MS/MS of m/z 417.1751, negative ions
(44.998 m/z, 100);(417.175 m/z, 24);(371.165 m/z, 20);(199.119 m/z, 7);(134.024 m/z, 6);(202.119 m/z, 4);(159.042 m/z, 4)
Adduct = [M+HCOO]-
Formula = C17H23F3N4O2
Fragments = 199.119 C8H15N4O2-
Smiles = NC(=O)NCC1CCCN(C(=O)NCCc2ccccc2C(F)(F)F)C1
Instrument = Orbitrap ID-X
Collision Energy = NCE 15/20/60 merged
